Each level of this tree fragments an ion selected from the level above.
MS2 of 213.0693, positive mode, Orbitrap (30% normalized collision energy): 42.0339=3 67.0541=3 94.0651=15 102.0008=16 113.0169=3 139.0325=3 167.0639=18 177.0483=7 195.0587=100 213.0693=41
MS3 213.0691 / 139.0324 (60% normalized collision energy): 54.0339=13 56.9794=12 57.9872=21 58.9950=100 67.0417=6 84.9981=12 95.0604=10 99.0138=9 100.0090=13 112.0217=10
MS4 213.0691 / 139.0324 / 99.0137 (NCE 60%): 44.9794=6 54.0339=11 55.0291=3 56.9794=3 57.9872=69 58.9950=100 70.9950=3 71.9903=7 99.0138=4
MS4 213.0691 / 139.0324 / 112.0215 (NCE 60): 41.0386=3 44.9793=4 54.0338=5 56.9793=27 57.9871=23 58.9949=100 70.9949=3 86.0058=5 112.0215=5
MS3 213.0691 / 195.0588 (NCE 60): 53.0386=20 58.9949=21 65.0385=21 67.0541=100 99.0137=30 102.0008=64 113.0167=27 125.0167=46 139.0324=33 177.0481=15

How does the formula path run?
C9H13N2O2S+, minus C3H6O2 gives C6H7N2S+, minus C2H2N gives C4H5NS+
C9H13N2O2S+, minus C3H6O2 gives C6H7N2S+, minus CHN gives C5H6NS+
C9H13N2O2S+, minus H2O gives C9H11N2OS+
Question: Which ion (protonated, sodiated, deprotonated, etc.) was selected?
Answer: [M+H]+
Question: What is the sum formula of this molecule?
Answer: C9H12N2O2S
Question: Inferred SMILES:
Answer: O=C(O)C1CCCN(c2nccs2)C1
Question: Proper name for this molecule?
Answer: 1-(thiazol-2-yl)piperidine-3-carboxylic acid
